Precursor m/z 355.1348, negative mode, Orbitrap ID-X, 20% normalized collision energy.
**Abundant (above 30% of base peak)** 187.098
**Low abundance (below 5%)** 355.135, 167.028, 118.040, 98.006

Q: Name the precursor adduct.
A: [M-H]-
Q: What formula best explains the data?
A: C17H20N6OS
Q: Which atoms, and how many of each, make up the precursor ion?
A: C17H19N6OS-
Q: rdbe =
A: 11
Q: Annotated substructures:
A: nitrile; urea; pyridine; piperazine; thiazole
Q: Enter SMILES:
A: Cc1csc(C(C)NC(=O)N2CCN(c3ccc(C#N)cn3)CC2)n1
